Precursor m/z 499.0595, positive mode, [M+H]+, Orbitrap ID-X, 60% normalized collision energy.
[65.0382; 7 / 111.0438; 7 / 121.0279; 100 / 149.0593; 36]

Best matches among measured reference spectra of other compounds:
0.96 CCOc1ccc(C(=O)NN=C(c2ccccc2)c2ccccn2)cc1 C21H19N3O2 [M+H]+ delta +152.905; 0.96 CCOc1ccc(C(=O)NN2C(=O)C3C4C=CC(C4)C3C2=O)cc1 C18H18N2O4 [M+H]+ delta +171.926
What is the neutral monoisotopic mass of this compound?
498.0539
Assigned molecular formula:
C21H23IO6
Compound:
2-acetyl-3,5-diethoxy-6-iodophenyl4-ethoxybenzoate
What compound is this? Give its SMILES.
CCOc1ccc(C(=O)Oc2c(I)c(OCC)cc(OCC)c2C(C)=O)cc1
